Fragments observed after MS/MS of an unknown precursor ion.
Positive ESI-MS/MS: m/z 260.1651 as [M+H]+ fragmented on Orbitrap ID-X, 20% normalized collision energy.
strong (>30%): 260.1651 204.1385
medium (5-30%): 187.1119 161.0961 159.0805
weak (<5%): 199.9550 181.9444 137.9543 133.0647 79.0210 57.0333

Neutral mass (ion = [M+H]+): 260.1651 - 1.0073 = 259.1578 Da.
Note: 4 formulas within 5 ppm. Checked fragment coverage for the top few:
C9H21N7S -0.4 ppm, 0%
C13H22FNO3 -2.1 ppm, 3%
C16H21NO2 +2.3 ppm, 95%
C6H19F2N7O2 +3.8 ppm, 14%
m/z 204.1385 cannot arise from C6H19F2N7O2, but from C16H21NO2 it is readily C13H18NO+.
With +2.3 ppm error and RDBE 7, C16H21NO2 fits the fragments better than the alternatives.
What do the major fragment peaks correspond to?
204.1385 C13H18NO+, loss of C3H4O
187.1119 C13H15O+, loss of C3H7NO
161.0961 C11H13O+, loss of C5H9NO
159.0805 C11H11O+, loss of C5H11NO
57.0333 C3H5O+, loss of C13H17NO
Class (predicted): Benzenoids / Indanes
Result: Ramelteon | C16H21NO2 | CCC(=O)NCCC1CCc2ccc3c(c21)CCO3
